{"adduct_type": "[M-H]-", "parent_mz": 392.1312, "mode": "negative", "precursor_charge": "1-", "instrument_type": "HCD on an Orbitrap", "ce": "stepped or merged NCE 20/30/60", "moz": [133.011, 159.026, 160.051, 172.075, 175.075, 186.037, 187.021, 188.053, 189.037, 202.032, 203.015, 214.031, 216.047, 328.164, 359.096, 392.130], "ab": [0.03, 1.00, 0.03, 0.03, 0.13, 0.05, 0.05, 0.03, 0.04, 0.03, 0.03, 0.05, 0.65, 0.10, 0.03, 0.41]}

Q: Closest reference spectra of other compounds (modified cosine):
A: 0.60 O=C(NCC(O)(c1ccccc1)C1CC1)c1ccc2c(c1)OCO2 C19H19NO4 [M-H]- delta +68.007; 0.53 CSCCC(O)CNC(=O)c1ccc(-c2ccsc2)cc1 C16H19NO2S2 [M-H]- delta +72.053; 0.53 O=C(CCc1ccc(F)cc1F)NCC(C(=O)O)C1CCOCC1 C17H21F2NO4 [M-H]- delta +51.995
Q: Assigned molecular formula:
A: C23H23NO3S
Q: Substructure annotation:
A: amide; alcohol; methoxy; benzene ring; thiophene
Q: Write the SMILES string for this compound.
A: COc1ccc2c(c1)CCCC2(O)CNC(=O)c1ccc(-c2ccsc2)cc1
Q: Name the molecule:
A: N-[(1-hydroxy-6-methoxy-1,2,3,4-tetrahydronaphthalen-1-yl)methyl]-4-(thiophen-3-yl)benzamide
